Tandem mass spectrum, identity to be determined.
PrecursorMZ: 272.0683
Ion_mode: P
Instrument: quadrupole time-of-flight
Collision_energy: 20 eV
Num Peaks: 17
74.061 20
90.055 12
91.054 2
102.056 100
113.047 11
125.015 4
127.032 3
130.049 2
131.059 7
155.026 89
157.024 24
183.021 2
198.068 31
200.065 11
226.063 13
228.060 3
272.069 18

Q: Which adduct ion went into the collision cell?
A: [M+H]+
Q: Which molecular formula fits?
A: C12H14ClNO4
Q: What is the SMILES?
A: Cc1cc(Cl)ccc1OCC(=O)N(C)CC(=O)O
